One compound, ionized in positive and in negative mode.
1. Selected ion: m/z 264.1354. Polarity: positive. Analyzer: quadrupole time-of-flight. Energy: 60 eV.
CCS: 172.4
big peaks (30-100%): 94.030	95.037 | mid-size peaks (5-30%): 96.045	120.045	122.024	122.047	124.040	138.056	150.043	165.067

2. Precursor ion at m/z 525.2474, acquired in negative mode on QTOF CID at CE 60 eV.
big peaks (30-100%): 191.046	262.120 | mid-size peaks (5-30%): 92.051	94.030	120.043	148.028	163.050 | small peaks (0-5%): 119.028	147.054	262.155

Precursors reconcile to 263.1281 from 264.1354 as [M+H]+, 263.1273 from 525.2474 as [2M-H]-.
Provide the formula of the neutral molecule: C13H17N3O3
Which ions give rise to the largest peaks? from the [M+H]+ precursor, 150.043 C7H6N2O2+, 122.024 C6H4NO2+, 96.045 C5H6NO+, 95.037 C5H5NO+, 94.030 C5H4NO+
SMILES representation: CC(NC(=O)c1cncc(O)c1)C(=O)N1CCCC1
